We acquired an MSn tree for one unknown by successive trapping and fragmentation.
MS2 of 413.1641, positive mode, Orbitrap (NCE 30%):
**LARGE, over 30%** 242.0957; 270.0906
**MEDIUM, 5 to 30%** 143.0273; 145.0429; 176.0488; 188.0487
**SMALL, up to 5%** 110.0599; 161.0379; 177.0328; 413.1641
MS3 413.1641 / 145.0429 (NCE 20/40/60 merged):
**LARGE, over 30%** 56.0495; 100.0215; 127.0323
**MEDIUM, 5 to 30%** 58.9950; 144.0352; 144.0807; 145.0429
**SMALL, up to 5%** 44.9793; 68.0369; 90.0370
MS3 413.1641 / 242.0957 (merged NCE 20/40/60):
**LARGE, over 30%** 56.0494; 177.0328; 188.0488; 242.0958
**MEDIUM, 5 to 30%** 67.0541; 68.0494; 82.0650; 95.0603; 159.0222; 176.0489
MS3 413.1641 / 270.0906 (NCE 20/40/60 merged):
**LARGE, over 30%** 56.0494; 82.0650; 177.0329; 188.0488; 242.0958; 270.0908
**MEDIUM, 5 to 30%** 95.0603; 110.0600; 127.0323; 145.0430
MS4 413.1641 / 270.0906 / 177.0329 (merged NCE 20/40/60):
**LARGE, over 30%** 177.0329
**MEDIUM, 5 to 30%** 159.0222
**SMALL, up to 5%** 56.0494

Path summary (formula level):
C21H25N4O3S+, minus C16H16N2O2 gives C5H9N2OS+
C21H25N4O3S+, minus C11H9NO gives C10H16N3O2S+
C21H25N4O3S+, minus C10H9N gives C11H16N3O3S+
adduct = [M+H]+
formula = C21H24N4O3S
smiles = CCn1cnc(S(=O)(=O)N2CCC(C(=O)Nc3cccc4ccccc34)CC2)c1
name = 1-[(1-ETHYL-1H-IMIDAZOL-4-YL)SULFONYL]-N-(NAPHTHALEN-1-YL)PIPERIDINE-4-CARBOXAMIDE
